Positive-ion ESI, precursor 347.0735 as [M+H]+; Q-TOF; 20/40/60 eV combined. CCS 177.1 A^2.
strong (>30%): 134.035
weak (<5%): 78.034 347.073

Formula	C16H15ClN4OS
Fragments	134.035 C6H4N3O+
Smiles	CC1CSc2ccc(Cl)cc2N(C(=O)c2cnn(C)c2C#N)C1
